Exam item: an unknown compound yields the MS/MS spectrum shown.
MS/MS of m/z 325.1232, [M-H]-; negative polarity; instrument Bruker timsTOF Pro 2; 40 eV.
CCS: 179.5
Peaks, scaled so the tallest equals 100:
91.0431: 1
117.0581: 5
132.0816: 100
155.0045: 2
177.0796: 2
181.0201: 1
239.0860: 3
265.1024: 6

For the [M-H]- case the neutral comes to 325.1232 + 1.0073 = 326.1305 Da.
Taking C15H22N2O4S from the 53 candidates at 10 ppm (+1.4 ppm error, RDBE 6).
Peak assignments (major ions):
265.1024 C13H17N2O2S-, loss of acetic acid (C2H4O2)
132.0816 C9H10N-, loss of C6H11NO4S
117.0581 C8H7N-, loss of C7H14NO4S
Substructures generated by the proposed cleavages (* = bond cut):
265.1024 *C(C)c1ccc(NS(=O)(=O)N2CCCC2C)cc1
132.0816 *CC(C)c1ccc(N*)cc1
117.0581 *Nc1ccc(C(*)C)cc1
The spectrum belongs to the C15H22N2O4S compound CC(CC(=O)O)c1ccc(NS(=O)(=O)N2CCCC2C)cc1.
